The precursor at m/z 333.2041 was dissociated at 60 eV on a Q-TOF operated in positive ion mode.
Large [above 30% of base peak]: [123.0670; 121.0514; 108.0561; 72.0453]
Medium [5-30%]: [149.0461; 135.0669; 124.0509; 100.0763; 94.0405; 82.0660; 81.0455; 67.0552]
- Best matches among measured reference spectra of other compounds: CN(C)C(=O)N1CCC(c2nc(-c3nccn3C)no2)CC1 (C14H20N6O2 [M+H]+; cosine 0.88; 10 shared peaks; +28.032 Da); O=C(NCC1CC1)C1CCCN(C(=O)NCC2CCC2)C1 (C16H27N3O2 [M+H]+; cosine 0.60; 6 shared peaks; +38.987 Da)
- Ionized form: [M+H]+
- So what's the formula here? C16H24N6O2
- Product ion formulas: 123.0670 C5H7N4+, 121.0514 C5H5N4+, 72.0453 C3H6NO+
- What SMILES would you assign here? C1CC(c2nc(-c3nccn3C)no2)CCN1C(=O)N(CC)CC
- Identify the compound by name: N,N-diethyl-4-[3-(1-methyl-1H-imidazol-2-yl)-1,2,4-oxadiazol-5-yl]piperidine-1-carboxamide
